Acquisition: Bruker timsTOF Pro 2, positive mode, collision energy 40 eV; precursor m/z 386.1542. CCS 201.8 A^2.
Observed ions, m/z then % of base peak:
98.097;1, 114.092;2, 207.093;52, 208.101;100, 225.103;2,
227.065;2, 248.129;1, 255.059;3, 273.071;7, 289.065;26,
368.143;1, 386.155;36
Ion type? [M+H]+
Provide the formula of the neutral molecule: C20H23N3O3S
Suggested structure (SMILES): c12nc(-c3cccc(S(=O)(=O)N4CC(C)OC(C)C4)c3)cn1cccc2C
